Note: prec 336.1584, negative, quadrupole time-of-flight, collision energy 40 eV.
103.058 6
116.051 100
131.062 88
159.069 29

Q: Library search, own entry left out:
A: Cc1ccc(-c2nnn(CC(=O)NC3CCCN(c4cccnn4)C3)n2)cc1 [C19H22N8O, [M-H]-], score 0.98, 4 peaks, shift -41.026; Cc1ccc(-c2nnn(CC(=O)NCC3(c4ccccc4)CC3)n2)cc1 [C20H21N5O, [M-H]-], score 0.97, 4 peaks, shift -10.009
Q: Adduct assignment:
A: [M-H]-
Q: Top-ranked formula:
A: C17H19N7O
Q: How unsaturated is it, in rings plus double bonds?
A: 12
Q: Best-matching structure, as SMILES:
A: Cc1ccc(-c2nnn(CC(=O)NC3CCc4nccn4C3)n2)cc1
